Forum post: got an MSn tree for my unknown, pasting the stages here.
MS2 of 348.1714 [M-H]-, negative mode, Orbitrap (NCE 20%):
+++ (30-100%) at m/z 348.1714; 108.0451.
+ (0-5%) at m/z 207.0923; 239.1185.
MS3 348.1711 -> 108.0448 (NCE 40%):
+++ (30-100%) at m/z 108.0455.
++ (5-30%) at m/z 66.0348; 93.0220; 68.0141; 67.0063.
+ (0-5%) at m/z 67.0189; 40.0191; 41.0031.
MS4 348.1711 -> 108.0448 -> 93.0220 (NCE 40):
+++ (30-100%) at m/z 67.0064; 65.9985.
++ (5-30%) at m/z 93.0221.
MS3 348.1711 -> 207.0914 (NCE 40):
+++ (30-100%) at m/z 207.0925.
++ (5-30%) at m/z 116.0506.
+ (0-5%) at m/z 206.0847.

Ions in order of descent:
C21H22N3O2- -(C15H16N2O)-> C6H6NO- -(CH3)-> C5H3NO-
C21H22N3O2- -(C7H11NO2)-> C14H11N2-
Q: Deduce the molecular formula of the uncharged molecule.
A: C21H23N3O2
Q: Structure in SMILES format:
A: Cc1cc(OCC2CCN(C(=O)c3cc4ccccc4[nH]3)CC2)ccn1
